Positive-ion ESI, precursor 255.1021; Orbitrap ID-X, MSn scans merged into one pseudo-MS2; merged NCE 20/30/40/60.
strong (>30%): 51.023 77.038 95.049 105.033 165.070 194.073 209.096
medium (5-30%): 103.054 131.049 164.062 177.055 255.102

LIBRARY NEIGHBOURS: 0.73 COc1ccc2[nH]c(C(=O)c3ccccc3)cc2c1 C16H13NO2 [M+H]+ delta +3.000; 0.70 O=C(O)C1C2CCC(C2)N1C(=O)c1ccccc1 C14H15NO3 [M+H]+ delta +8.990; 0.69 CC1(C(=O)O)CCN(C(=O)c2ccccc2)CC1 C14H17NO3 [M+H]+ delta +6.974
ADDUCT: [M+H]+
NEUTRAL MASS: 254.0943
CANDIDATE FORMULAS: C11H17F3OS (-1.6 ppm), C16H14O3 (+2.1 ppm), C6H12F2N6O3 (+3.7 ppm), C8H18N2O5S (+4.6 ppm); 11 CHNOPSFCl formulas within 5 ppm
FORMULA: C16H14O3
FRAGMENTS: 209.096 C15H13O+; 105.033 C7H5O+; 77.038 C6H5+
CLASS: Benzenoids > Benzene and substituted derivatives > Benzophenones
NAME: Dexketoprofen
SMILES: C(C)(C(=O)O)c1cccc(C(=O)c2ccccc2)c1
